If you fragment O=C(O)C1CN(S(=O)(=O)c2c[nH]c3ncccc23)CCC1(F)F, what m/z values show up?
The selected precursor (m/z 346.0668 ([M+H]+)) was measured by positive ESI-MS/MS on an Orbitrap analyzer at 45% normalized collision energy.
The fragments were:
67.041 5 C4H5N+
94.052 5
99.024 3 C5H4FO+
100.055 19 C5H7FN+
117.044 11 C7H5N2+
118.052 100 C7H6N2+
119.060 98 C7H7N2+
128.050 5 C6H7FNO+
133.039 68
135.055 95
146.071 2
161.002 4
165.011 3 C7H5N2OS+
166.067 4 C6H10F2NO2+
166.084 4
181.006 88 C7H5N2O2S+
183.022 26 C7H7N2O2S+
210.033 47 C8H8N3O2S+
282.071 8 C12H13FN3O2S+
346.066 3 C13H14F2N3O4S+
